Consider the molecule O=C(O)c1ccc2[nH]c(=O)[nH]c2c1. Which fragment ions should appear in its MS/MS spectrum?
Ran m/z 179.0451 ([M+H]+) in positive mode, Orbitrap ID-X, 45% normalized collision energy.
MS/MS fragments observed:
above 30% of base peak	80.050,86.004,92.050,107.061,135.056,151.051,179.046
5-30%	65.039,76.998,93.058,133.040
